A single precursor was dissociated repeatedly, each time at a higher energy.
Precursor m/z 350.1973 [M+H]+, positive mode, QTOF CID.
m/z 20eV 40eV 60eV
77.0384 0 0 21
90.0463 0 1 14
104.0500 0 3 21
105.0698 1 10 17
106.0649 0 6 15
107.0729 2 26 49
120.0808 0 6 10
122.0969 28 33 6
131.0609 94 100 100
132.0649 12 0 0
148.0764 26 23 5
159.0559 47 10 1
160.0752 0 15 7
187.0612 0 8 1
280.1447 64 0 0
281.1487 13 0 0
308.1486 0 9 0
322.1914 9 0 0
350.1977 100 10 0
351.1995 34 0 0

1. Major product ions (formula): 160.0752 C10H10NO+; 148.0764 C9H10NO+; 122.0969 C8H12N+; 120.0808 C8H10N+; 105.0698 C8H9+; 90.0463 C7H6+; 77.0384 C6H5+
2. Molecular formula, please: C20H23N5O
3. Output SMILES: CC(C)N(C(=O)Cc1ccc(-n2cnnn2)cc1)c1cc(C)ccc1C
